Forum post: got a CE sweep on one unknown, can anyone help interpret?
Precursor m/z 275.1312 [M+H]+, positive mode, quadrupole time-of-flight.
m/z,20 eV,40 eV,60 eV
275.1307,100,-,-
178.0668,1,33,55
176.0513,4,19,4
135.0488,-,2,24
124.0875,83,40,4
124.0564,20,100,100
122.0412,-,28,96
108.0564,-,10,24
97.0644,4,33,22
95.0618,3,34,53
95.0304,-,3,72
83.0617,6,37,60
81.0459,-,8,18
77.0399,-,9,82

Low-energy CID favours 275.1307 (C14H16FN4O+), whereas high-energy CID favours 124.0564 (C7H7FN+).
- Note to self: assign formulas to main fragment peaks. 178.0668 C10H9FNO+, 176.0513 C10H7FNO+, 135.0488 C8H6FN+, 124.0564 C7H7FN+, 122.0412 C7H5FN+, 95.0304 C6H4F+, 83.0617 C4H7N2+
- Provide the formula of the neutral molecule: C14H15FN4O
- Assigned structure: Cn1cc(NC2CCN(c3ccccc3F)C2=O)cn1
